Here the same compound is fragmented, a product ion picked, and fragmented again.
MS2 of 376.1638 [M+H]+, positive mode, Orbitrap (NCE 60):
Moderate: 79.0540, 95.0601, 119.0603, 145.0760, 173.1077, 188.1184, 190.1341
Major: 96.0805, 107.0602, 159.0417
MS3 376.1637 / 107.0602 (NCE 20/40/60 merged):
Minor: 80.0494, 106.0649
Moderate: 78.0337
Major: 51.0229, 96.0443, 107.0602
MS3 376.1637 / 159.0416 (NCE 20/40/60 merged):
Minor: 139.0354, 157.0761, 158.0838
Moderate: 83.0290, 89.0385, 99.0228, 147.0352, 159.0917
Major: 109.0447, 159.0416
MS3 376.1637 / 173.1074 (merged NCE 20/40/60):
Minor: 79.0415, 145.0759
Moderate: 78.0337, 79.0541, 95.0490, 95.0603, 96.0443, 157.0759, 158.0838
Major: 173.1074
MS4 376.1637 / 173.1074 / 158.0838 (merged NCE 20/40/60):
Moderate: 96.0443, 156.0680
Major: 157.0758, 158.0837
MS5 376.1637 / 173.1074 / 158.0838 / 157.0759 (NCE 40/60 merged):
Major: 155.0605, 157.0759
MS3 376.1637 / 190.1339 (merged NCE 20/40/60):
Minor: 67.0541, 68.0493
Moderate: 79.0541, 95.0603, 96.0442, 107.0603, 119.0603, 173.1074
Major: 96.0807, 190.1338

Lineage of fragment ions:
C20H21F3N3O+, minus C14H14F3NO gives C6H7N2+
C20H21F3N3O+, minus C12H15N3O gives C8H6F3+
C20H21F3N3O+, minus C9H8F3NO gives C11H13N2+, minus CH3 gives C10H10N2+, minus H gives C10H9N2+
C20H21F3N3O+, minus C9H5F3O gives C11H16N3+
Molecular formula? C20H20F3N3O. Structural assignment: O=C(Cc1cccc(C(F)(F)F)c1)N1CCC2CN(c3ccccn3)CC21.
